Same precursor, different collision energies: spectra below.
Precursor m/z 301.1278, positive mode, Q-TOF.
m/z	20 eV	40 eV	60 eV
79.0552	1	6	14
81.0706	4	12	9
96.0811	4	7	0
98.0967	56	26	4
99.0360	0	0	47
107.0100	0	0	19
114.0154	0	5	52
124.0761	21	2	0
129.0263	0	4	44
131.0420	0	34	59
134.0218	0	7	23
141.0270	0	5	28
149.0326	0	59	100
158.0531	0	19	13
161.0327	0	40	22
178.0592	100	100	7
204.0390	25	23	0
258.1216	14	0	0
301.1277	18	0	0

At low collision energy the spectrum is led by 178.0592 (C6H7F3N3+); at high energy, 149.0326 (C5H4F3N2+) takes over.
ADDUCT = [M+H-CH3OH]+
FRAGMENTS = 204.0390 C7H5F3N3O+, 178.0592 C6H7F3N3+, 161.0327 C6H4F3N2+, 149.0326 C5H4F3N2+, 131.0420 C5H5F2N2+, 129.0263 C5H3F2N2+, 124.0761 C7H10NO+, 114.0154 C5H2F2N+
FORMULA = C14H19F3N4O2
SMILES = COC(C)(CNC(=O)NCc1nccc(C(F)(F)F)n1)C1CC1
